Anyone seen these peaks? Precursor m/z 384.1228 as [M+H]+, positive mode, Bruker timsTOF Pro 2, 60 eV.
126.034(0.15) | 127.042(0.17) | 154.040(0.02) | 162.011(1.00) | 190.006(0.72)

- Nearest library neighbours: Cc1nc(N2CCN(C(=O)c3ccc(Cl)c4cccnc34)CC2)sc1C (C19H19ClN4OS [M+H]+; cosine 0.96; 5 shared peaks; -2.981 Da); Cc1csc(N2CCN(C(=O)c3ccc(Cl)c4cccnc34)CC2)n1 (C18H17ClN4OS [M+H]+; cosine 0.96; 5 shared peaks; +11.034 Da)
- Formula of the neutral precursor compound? C19H18ClN5O2
- Best-matching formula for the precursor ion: C19H19ClN5O2+
- Putative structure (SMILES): COc1cc(N2CCN(C(=O)c3ccc(Cl)c4cccnc34)CC2)ncn1
